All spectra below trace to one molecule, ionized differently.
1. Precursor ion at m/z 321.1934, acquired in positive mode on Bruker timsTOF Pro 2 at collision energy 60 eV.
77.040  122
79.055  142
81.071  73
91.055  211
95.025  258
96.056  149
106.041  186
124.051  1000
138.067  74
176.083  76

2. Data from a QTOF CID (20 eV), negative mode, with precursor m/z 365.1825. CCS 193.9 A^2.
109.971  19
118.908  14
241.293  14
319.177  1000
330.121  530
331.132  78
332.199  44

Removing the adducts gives 320.1861 from 321.1934 as [M+H]+, 320.1843 from 365.1825 as [M+HCOO]-.
formula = C16H24N4O3
fragments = from the [M+HCOO]- precursor, 319.177 C16H23N4O3-
smiles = n1c(OCC)cncc1N1CCC(C2OCCC2C(N)=O)CC1
